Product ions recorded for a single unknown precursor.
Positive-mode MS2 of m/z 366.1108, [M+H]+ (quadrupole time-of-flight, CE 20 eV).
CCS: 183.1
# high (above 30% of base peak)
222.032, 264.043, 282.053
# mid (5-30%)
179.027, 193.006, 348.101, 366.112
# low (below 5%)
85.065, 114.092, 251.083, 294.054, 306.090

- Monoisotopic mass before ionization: 365.1030
- State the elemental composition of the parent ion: C18H21ClNO5+
- What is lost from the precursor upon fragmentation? H2O (water) to 348.101
- Based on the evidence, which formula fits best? C18H20ClNO5
- How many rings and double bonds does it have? 9
- Molecule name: 3-[1-(5-chloro-3-methyl-1-benzofuran-2-yl)-N-(oxan-4-yl)formamido]propanoic acid
- Suggested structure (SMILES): Cc1c(C(=O)N(CCC(=O)O)C2CCOCC2)oc2ccc(Cl)cc12
